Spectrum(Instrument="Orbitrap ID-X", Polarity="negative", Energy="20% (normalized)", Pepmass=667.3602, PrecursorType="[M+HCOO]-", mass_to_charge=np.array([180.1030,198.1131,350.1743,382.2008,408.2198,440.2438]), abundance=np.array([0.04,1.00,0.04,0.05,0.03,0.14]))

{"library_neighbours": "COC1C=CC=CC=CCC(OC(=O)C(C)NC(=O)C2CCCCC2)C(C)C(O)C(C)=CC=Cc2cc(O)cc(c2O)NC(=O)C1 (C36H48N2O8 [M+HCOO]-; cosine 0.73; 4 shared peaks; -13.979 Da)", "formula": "C36H50N2O7", "precursor_ion": "C37H51N2O9-", "fragments": "440.2438 C26H34NO5-, 198.1131 C10H16NO3-, 180.1030 C10H14NO2-", "class": "Phenylpropanoids and polyketides > Macrolactams", "np_class": "Polyketides > Macrolides", "groups": "ester; amide; lactam; phenol; alcohol; methoxy; benzene ring", "name": "Trienomycin A", "smiles": "C1=CC=CCC(OC(=O)C(C)NC(=O)C2CCCCC2)C(C)C(O)C(C)=CCCc2cc(O)cc(c2)NC(=O)CC(OC)C=C1"}
